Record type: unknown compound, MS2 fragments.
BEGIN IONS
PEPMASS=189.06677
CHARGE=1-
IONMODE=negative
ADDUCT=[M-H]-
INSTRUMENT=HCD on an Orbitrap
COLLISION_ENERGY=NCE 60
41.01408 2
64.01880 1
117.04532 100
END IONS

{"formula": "C10H10N2O2", "smiles": "O=C(O)CCn1cnc2ccccc21"}
